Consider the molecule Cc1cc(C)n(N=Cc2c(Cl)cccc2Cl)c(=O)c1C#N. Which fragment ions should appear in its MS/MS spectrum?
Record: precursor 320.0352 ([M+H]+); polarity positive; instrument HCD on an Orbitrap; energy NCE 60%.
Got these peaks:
big peaks, 30-100%: 149.0710 [C8H9N2O+] 164.0012 171.9718 [C7H4Cl2N+] | mid-size peaks, 5-30%: 172.9671 104.0495 [C7H6N+] 131.0604 [C8H7N2+] 80.0494 154.0055 100.0182 [C7H2N+] 108.9840 [C6H2Cl+] 135.9950 [C7H3ClN+] 95.0491 | small peaks, 0-5%: 118.0288 [C7H4NO+] 162.9713 105.0447 [C6H5N2+] 94.0652 [C6H8N+] 144.9610 [C6H3Cl2+] 86.9632 84.9596 121.0762 [C7H9N2+]
